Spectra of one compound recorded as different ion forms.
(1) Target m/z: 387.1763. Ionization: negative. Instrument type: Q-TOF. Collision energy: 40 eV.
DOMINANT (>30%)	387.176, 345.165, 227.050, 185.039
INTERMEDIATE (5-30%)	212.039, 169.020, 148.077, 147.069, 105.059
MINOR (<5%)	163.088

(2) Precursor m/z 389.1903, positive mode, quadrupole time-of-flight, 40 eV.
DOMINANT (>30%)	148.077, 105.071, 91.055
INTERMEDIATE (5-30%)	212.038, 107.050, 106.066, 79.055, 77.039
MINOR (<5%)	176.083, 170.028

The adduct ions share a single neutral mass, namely 388.1836 from 387.1763 as [M-H]-; 388.1830 from 389.1903 as [M+H]+.
{"formula": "C21H28N2O3S", "fragments": "from the [M+H]+ precursor, 148.077 C9H10NO+; 106.066 C7H8N+; 105.071 C8H9+; 91.055 C7H7+; 79.055 C6H7+", "smiles": "CC(=O)Nc1cc(S(=O)(=O)NCC(Cc2ccccc2)C(C)C)ccc1C"}
